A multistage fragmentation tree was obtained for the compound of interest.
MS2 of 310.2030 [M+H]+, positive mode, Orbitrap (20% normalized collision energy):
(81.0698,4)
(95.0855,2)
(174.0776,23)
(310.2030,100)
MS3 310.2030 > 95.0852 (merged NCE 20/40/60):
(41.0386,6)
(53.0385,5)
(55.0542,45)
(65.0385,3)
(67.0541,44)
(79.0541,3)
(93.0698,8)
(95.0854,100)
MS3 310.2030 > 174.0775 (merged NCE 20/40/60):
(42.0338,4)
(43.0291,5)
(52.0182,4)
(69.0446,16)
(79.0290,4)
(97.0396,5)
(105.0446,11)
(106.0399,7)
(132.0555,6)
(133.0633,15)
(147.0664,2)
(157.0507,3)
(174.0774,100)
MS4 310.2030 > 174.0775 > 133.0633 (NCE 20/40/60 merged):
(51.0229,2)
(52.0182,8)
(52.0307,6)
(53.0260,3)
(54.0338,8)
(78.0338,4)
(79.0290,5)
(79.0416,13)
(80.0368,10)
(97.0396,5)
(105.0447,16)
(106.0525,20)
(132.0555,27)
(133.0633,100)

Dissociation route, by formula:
C18H24N5+ -(C11H13N5)-> C7H11+
C18H24N5+ -(C10H16)-> C8H8N5+ -(CHN2)-> C7H7N3+
Question: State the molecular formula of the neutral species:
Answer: C18H23N5
Question: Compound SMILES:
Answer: c1nccnc1-c1ccnc(NC2CCC3CCCCC3C2)n1
